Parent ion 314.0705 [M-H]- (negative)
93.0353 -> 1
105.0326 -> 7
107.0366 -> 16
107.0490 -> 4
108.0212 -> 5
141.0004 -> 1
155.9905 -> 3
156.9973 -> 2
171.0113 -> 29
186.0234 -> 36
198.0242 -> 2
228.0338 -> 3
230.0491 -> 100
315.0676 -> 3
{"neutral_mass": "315.0777", "formula": "C13H17NO6S", "groups": "carboxylic acid; methoxy; sulfonamide; benzene ring; morpholine", "smiles": "C(=O)(O)CC1CN(S(=O)(=O)c2ccccc2OC)CCO1", "instrument": "Bruker timsTOF Pro 2", "collision_energy": "stepped 20/40/60 eV", "ccs": "187.4"}
